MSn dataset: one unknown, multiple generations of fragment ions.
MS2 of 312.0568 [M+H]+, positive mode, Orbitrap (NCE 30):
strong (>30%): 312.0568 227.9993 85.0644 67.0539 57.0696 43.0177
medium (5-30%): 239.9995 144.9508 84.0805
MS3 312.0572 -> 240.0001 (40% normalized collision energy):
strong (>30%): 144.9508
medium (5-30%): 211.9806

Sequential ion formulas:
C13H15ClN3O2S+ -(C4H8O)-> C9H7ClN3OS+
{"formula": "C13H14ClN3O2S", "smiles": "c1(NC(=O)c2ccc(Cl)s2)cnn(CC2CCCO2)c1"}
